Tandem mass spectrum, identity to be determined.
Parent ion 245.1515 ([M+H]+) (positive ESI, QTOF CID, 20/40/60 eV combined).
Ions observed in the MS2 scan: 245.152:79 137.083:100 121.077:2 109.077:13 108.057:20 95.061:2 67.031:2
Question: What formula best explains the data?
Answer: C12H16N6
Question: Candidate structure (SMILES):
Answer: Cc1cc(N2CCc3c(ncn3C)C2)nc(N)n1
